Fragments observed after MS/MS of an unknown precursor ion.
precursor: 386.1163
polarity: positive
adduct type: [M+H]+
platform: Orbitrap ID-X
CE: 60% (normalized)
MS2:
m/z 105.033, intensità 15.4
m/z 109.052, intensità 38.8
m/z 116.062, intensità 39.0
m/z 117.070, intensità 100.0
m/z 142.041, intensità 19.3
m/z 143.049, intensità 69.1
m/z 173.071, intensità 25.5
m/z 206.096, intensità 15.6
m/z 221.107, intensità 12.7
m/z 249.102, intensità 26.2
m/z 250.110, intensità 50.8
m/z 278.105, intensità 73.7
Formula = C19H19N3O4S
Smiles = c1(-c2ccco2)cc(CNC(=O)c2ccc(S(=O)(=O)N(C)C)cc2)ccn1
